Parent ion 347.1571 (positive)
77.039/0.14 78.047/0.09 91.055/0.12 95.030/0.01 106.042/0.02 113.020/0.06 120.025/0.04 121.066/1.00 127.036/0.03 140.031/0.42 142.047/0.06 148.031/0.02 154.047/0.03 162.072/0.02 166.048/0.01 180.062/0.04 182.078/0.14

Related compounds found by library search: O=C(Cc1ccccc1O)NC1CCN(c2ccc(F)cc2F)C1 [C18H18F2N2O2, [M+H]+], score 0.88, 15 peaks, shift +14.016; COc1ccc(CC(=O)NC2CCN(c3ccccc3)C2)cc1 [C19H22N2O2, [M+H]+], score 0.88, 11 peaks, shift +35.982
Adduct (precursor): [M+H]+
exact_mass_neutral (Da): 346.1493
Composition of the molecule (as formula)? C19H20F2N2O2
Peak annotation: 182.078 C10H10F2N+, 140.031 C7H4F2N+, 113.020 C6H3F2+, 78.047 C6H6+, 77.039 C6H5+
Substructure-indicative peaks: 77.039 = phenyl
What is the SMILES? COc1ccc(CC(=O)NC2CCN(c3ccc(F)cc3F)C2)cc1
MS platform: Bruker timsTOF Pro 2
Energy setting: 60 eV
CCS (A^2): 183.2
